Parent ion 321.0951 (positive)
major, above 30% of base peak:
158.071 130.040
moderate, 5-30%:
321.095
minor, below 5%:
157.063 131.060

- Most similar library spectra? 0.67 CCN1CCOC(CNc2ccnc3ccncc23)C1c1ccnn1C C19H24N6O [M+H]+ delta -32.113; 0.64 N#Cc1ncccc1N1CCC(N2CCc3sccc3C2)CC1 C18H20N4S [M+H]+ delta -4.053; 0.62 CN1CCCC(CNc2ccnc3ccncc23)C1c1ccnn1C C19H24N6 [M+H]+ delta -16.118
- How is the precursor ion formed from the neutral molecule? [M+H]+
- What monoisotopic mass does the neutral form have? 320.0885
- Formula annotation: C15H11F3N4O
- Annotate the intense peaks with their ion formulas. 158.071 C9H8N3+; 157.063 C9H7N3+; 131.060 C8H7N2+; 130.040 C7H4N3+
- Tentative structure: c1(C(F)(F)F)cc(OC2CN(c3cccnc3C#N)C2)ccn1
- MS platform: Orbitrap ID-X
- CE: NCE 30
